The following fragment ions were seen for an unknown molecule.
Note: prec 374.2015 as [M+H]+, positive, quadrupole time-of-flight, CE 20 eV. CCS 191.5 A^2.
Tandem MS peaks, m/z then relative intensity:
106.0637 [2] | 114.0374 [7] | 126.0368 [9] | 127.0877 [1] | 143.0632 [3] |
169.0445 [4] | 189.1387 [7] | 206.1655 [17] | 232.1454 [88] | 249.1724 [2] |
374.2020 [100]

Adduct [M+H]+ -> M = 374.2015 - 1.0073 = 373.1942 Da
Of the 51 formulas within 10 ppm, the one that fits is C19H27N5OS (+1.6 ppm, RDBE 9).
Annotated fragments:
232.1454 C13H18N3O+, loss of C6H10N2S
206.1655 C12H20N3+, loss of C7H8N2OS
189.1387 C12H17N2+, loss of C7H11N3OS
169.0445 C7H9N2OS+, loss of C12H19N3
126.0368 C6H8NS+, loss of C13H20N4O
114.0374 C5H8NS+, loss of C14H20N4O
Fragment-to-structure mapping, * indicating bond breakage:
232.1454 *C(=O)NC1CCN(C(C)c2ccncc2)CC1
206.1655 *NC1CCN(C(C)c2ccncc2)CC1
189.1387 *C1CCN(C(C)c2ccncc2)CC1
169.0445 *C(=O)NCc1sc(C)nc1C
Assigned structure Cc1nc(C)c(CNC(=O)NC2CCN(C(C)c3ccncc3)CC2)s1; molecular formula C19H27N5OS.
